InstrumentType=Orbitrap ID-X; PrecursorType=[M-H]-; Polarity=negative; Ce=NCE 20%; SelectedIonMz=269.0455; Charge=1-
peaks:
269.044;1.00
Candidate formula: C15H10O5
